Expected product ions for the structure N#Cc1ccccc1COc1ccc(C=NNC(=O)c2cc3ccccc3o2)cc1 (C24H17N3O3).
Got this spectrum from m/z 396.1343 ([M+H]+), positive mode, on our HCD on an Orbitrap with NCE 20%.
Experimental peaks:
44.0136 2 CH2NO+
116.0496 14 C8H6N+
119.0492 4 C8H7O+
134.0601 4 C8H8NO+
145.0284 43 C9H5O2+
159.0554 4 C9H7N2O+
160.0393 2 C9H6NO2+
162.0550 26 C9H8NO2+
187.0503 12 C10H7N2O2+
235.0866 43 C15H11N2O+
278.0925 9 C16H12N3O2+
280.0845 4 C16H12N2O3+
396.1342 100 C24H18N3O3+
